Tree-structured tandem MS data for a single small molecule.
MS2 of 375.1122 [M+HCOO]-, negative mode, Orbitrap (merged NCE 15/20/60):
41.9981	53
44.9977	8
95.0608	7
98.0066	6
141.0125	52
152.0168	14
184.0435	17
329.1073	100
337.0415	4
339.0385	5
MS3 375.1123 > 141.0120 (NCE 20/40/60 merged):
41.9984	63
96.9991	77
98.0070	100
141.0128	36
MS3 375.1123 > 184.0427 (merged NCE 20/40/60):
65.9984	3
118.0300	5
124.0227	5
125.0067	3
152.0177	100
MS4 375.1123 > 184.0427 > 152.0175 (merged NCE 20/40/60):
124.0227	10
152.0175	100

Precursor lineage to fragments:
C17H19N4O4S- -(C12H14N2O3)-> C5H5N2OS-
1. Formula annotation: C16H18N4O2S
2. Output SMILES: Cc1cc(C)n(C(CNC(=O)Nc2cccs2)c2ccco2)n1
